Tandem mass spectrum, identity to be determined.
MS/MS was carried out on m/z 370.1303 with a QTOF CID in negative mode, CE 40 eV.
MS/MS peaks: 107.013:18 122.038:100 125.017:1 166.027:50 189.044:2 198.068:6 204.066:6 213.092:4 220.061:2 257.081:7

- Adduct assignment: [M-H]-
- Chemical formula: C20H21NO6
- Resolved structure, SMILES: COc1cc(C(=O)N2CCOCC2C(=O)O)ccc1OCc1ccccc1
- Identify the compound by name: 4-[4-(benzyloxy)-3-methoxybenzoyl]morpholine-3-carboxylic acid
